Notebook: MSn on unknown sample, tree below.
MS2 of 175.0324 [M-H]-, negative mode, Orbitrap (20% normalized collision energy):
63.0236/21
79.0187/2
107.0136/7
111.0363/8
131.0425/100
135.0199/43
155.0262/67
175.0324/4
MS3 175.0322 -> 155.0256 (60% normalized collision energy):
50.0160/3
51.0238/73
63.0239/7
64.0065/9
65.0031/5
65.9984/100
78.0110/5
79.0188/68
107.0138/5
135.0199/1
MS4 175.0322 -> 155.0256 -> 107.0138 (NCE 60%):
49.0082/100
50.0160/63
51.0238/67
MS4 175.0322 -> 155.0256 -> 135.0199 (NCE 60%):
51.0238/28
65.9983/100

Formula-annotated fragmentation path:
C6H5F2N2O2- -(FH)-> C6H4FN2O2- -(FHN2)-> C6H3O2-
C6H5F2N2O2- -(FH)-> C6H4FN2O2- -(FH)-> C6H3N2O2-
Which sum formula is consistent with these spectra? C6H6F2N2O2. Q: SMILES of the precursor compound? Cc1[nH]nc(C(F)F)c1C(=O)O.
